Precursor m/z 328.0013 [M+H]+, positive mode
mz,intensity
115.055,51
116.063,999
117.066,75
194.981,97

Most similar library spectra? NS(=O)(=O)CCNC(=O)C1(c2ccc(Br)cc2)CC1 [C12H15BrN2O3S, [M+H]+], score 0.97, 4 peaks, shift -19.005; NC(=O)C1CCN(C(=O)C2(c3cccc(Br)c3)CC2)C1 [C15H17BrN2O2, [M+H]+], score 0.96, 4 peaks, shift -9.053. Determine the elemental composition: C13H14BrNO2S. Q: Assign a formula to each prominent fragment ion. 194.981 C9H8Br+; 116.063 C9H8+; 115.055 C9H7+. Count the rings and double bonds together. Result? 7. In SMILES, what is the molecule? C#CCN(C)S(=O)(=O)C1CC1c1ccccc1Br. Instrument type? Bruker timsTOF Pro 2. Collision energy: 20 eV. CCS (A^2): 156.1.
